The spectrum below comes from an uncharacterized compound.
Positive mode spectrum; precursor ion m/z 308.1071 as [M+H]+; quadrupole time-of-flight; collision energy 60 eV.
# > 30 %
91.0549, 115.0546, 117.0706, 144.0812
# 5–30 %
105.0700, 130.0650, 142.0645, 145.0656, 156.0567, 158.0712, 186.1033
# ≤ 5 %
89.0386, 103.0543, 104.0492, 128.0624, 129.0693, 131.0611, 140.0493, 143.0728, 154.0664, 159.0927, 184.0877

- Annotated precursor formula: C14H18N3O3S+
- Give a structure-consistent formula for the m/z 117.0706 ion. C9H9+
- Can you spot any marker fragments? 91.0549 = benzyl/tropylium
- What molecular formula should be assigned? C14H17N3O3S
- Hydrogen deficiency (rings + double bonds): 8
- Deduced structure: c1c(-c2n[nH]c(S(=O)(=O)CCCO)n2)ccc2c1CCC2
